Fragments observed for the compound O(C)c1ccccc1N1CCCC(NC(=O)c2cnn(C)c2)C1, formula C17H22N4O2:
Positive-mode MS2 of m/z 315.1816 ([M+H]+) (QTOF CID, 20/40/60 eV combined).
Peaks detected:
109.040 (100), 119.036 (6), 120.044 (8), 121.052 (5), 130.065 (11), 131.072 (9), 132.045 (3), 133.052 (9), 134.060 (7), 136.076 (5), 146.060 (9), 147.068 (14), 158.097 (6), 159.104 (9), 160.076 (15), 162.092 (26), 174.092 (20), 190.123 (94), 192.114 (50), 315.182 (95)
CCS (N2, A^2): 175.6
